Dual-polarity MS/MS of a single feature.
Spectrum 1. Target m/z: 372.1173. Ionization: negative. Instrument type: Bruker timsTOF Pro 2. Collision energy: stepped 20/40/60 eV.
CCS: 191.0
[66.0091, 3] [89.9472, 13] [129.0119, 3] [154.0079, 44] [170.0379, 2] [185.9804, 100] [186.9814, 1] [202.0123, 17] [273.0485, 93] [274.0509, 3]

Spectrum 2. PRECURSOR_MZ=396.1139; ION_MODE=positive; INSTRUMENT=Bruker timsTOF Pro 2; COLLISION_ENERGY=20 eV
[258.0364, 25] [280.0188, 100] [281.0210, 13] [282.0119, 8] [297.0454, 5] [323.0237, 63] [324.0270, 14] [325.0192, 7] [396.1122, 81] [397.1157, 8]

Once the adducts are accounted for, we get 373.1246 from 372.1173 as [M-H]-; 373.1247 from 396.1139 as [M+Na]+.
Molecular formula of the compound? C14H23N5O3S2. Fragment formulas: from the [M-H]- precursor, 273.0485 C9H13N4O2S2-; 202.0123 C6H8N3OS2-; 185.9804 C5H4N3OS2-; 154.0079 C5H4N3OS-; 129.0119 C4H5N2OS-. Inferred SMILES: CC(Sc1nnc(N2CCOCC2)s1)C(=O)NC(=O)NC(C)(C)C.
